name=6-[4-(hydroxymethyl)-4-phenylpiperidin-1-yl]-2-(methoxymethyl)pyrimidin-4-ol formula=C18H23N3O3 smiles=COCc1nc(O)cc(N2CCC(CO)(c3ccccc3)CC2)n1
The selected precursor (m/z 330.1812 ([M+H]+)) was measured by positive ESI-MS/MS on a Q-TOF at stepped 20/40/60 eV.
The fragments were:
30-100%:
330.183 [C18H24N3O3+]
5-30%:
91.055 [C7H7+] / 168.077 [C7H10N3O2+]
0-5%:
105.071 [C8H9+] / 129.070 [C10H9+] / 172.113 [C12H14N+] / 190.123 [C12H16NO+] / 298.156 [C17H20N3O2+] / 312.171 [C18H22N3O2+]
CCS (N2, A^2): 184.3
